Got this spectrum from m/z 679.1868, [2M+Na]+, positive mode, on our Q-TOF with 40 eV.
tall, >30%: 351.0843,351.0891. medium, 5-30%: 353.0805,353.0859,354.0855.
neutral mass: 328.0979
formula: C18H17ClN2O2
precursor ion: C36H34Cl2N4NaO4+
